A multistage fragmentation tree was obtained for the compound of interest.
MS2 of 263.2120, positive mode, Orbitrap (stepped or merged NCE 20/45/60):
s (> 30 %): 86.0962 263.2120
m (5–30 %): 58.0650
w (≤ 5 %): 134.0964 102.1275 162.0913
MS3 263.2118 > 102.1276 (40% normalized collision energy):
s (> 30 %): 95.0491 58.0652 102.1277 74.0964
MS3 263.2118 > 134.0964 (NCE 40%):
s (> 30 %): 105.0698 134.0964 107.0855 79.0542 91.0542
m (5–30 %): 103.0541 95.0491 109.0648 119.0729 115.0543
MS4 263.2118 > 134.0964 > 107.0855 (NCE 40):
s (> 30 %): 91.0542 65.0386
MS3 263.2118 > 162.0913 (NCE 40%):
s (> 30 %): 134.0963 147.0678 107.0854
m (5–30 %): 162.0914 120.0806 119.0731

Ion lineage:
C16H27N2O+ -(C10H11NO)-> C6H16N+
C16H27N2O+ -(C7H15NO)-> C9H12N+ -(CHN)-> C8H11+
C16H27N2O+ -(C6H15N)-> C10H12NO+
Question: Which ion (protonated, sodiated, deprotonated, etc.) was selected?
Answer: [M]+
Question: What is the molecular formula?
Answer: C16H27N2O+
Question: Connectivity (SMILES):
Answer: C(C)[N+](CC)(CC)CC(=O)Nc1c(C)cccc1C
